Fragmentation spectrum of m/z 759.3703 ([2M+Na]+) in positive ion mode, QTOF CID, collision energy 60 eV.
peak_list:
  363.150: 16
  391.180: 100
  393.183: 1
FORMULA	C22H25FN2O2
PRECURSOR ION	C44H50F2N4NaO4+
